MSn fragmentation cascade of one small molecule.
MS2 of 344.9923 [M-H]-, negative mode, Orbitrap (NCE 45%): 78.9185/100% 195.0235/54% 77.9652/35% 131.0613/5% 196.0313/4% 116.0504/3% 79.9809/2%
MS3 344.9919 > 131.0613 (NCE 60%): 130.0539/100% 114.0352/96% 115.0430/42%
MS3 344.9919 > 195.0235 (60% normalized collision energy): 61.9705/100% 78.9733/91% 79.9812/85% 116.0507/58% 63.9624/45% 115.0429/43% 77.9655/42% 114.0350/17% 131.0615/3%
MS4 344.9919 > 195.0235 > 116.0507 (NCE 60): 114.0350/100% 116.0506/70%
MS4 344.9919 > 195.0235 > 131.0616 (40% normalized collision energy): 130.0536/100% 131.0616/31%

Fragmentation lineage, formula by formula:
C12H14BrN2O3S- -(C4H7BrO)-> C8H7N2O2S-
1. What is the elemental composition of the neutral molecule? C12H15BrN2O3S
2. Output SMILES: CC(C)C(=O)N1CCc2cc(Br)c(S(N)(=O)=O)cc21
